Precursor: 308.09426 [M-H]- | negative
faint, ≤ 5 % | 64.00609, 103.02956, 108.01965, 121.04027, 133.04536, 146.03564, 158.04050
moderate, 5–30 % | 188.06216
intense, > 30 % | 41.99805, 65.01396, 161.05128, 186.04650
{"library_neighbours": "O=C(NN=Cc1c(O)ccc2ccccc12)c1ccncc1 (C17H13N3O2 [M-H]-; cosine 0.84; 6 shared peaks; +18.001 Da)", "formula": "C16H12FN5O", "smiles": "c1(C=NNC(=O)c2ccncc2)cn[nH]c1-c1ccc(F)cc1", "instrument": "Orbitrap ID-X", "collision_energy": "NCE 60"}
